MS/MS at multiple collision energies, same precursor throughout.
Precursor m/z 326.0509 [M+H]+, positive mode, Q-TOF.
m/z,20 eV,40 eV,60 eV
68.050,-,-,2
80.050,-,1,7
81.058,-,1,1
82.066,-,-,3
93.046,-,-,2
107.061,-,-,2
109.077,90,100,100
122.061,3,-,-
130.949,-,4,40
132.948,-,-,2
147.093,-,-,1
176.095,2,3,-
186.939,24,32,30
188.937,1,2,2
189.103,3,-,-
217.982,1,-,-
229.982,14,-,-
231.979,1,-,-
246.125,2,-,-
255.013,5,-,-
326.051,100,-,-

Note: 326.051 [C13H17BrN3O2+] is the top peak at low CE, replaced by 109.077 [C6H9N2+] once the energy is high.
fragments: 229.982 C8H9BrNO2+, 186.939 C6H4BrO2+, 130.949 C4H4Br+, 109.077 C6H9N2+
formula: C13H16BrN3O2
smiles: Cc1cc(C(=O)N(C)Cc2cnn(C)c2C)oc1Br
